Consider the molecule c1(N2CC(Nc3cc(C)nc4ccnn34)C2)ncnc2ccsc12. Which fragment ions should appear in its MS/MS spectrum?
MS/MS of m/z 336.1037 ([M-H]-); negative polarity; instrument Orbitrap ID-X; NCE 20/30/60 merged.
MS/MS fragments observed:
118.053[10%]
132.056[13%]
146.072[26%]
147.067[54%]
150.012[46%]
173.083[42%]
176.028[10%]
336.103[100%]
